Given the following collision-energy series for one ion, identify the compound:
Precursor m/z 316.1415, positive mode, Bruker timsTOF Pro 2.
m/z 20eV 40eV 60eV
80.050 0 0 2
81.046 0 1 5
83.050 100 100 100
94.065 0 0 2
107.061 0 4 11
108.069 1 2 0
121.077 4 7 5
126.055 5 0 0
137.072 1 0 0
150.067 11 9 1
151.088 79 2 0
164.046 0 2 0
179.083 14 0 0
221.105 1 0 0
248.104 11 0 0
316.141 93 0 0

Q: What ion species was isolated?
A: [M+H]+
Q: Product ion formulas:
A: 248.104 C12H14N3O3+; 151.088 C8H11N2O+; 150.067 C7H8N3O+; 107.061 C6H7N2+; 83.050 C5H7O+
Q: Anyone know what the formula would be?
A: C15H17N5O3
Q: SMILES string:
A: Cc1noc(C)c1-c1noc(C2OCCC2Cn2cccn2)n1
